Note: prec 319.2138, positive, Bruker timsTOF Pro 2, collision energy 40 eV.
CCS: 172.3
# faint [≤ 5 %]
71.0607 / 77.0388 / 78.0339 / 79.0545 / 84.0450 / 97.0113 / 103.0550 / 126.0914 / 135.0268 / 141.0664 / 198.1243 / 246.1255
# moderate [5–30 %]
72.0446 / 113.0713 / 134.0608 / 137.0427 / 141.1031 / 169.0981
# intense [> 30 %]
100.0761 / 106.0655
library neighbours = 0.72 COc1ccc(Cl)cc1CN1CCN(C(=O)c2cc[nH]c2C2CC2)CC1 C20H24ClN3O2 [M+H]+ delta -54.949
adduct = [M+H]+
formula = C17H26N4O2
fragments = 134.0608 C8H8NO+; 106.0655 C7H8N+; 100.0761 C5H10NO+
smiles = CCN(CC)C(=O)N1CCN(C(=O)C(C)c2cccnc2)CC1
